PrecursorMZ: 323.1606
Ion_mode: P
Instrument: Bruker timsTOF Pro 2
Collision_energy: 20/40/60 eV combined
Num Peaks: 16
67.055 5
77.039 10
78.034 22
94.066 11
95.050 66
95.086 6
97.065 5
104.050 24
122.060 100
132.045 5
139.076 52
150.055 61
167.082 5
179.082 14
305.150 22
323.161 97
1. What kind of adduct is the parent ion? [M+H]+
2. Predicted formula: C16H22N2O5
3. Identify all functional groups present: carboxylic acid; amide; pyridine
4. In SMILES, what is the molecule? CCOc1cccnc1C(=O)NCC(C(=O)O)C1CCOCC1
